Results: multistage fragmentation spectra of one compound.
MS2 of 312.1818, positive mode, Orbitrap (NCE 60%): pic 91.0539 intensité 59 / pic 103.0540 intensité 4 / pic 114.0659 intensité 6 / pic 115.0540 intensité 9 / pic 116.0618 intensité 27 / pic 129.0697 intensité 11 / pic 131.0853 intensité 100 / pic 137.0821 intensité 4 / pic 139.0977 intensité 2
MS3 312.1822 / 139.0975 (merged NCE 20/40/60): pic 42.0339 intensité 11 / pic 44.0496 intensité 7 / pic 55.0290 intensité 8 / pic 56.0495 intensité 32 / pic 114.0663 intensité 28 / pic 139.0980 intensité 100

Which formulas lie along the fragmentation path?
C17H22N5O+, minus C11H11NO gives C6H11N4+
- Adduct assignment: [M+H-H2O]+
- Which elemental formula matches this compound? C17H23N5O2
- Give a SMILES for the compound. Cc1nc2n(n1)CCN(C(=O)NCc1ccc(C(C)(C)O)cc1)C2
